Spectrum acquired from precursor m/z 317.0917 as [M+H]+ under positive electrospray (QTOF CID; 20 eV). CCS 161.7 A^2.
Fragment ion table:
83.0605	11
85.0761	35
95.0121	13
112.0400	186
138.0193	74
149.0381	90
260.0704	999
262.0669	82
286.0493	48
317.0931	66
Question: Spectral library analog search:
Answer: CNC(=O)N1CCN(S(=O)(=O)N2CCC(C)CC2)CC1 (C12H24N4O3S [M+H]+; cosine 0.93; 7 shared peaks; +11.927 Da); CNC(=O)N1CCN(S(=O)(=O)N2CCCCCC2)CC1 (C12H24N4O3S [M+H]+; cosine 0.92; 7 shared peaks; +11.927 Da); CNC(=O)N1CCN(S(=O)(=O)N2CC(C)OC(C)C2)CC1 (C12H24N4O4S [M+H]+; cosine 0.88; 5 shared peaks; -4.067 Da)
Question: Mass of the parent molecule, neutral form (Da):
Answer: 316.0841
Question: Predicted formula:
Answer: C11H16N4O5S
Question: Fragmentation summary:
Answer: 260.0704 C9H14N3O4S+; 149.0381 C4H9N2O2S+; 112.0400 C5H6NO2+
Question: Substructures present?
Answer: amide; sulfonamide; urea; piperazine; furan
Question: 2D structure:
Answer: CNC(=O)N1CCN(S(=O)(=O)c2ccc(C(N)=O)o2)CC1
Question: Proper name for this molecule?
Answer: 4-[(5-carbamoylfuran-2-yl)sulfonyl]-N-methylpiperazine-1-carboxamide
